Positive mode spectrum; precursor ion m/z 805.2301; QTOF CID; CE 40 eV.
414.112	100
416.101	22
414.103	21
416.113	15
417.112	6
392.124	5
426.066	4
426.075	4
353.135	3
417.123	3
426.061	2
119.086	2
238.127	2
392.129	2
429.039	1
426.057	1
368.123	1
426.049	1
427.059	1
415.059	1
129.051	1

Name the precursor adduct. [2M+Na]+
What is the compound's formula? C21H18ClN5O
Structure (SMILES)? Cn1nnc2cc(C(=O)Nc3ccc(NCc4ccccc4)c(Cl)c3)ccc21
